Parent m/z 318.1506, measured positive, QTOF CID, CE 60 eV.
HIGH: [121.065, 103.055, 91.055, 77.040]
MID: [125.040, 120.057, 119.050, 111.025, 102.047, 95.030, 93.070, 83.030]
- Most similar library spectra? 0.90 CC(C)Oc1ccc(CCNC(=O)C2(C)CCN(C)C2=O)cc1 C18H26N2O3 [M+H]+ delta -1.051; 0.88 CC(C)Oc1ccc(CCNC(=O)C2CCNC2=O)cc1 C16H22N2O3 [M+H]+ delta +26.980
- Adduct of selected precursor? [M+H]+
- Uncharged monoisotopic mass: 317.1427
- Best-fit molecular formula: C18H20FNO3
- Which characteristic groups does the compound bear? amide; phenol; benzene ring; aryl fluoride
- Output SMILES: CCC(Oc1ccccc1F)C(=O)NCCc1ccccc1O
